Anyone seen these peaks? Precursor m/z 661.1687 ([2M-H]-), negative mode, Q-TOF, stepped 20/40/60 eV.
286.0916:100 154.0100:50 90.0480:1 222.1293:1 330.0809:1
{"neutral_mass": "331.0878", "formula": "C17H17NO4S", "precursor_ion": "C34H33N2O8S2-", "smiles": "Cc1cccc2c1CCN2S(=O)(=O)c1ccc(CC(=O)O)cc1"}
